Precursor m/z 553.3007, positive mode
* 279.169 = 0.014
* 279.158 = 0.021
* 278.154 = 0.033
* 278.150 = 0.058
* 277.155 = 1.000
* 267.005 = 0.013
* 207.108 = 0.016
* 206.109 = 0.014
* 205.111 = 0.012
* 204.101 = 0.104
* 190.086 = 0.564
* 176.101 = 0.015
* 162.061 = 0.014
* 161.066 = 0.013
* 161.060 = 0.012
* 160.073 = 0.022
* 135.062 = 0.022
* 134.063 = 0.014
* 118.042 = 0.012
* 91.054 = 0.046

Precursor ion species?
[2M+H]+
Monoisotopic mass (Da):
276.1474
Molecular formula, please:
C15H20N2O3
What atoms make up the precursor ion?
C30H41N4O6+
Major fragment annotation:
277.155 C15H21N2O3+; 204.101 C12H14NO2+; 190.086 C11H12NO2+
Which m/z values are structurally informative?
91.054 = benzyl/tropylium
Translate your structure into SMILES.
CCC(=O)NCc1ccc(C(=O)N2CCOCC2)cc1
Instrument:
Bruker timsTOF Pro 2
CE:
stepped 20/40/60 eV
Collision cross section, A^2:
226.2
